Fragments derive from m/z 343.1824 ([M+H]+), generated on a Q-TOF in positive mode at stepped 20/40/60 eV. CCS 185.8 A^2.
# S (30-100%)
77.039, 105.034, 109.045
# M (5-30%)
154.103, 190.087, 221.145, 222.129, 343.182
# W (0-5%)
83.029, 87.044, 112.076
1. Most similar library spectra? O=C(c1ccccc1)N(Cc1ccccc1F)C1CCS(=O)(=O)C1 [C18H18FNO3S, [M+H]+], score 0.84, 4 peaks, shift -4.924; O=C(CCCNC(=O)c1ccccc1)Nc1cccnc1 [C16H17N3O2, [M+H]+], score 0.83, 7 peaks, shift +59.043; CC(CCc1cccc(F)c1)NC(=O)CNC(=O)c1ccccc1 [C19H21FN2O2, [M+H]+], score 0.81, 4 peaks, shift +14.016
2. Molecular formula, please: C20H23FN2O2
3. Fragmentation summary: 222.129 C13H17FNO+, 190.087 C11H12NO2+, 109.045 C7H6F+, 105.034 C7H5O+, 77.039 C6H5+
4. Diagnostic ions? 109.045 = fluorobenzyl; 105.034 = benzoyl; 77.039 = phenyl
5. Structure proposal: CCN(Cc1cccc(F)c1)C(=O)CCCNC(=O)c1ccccc1
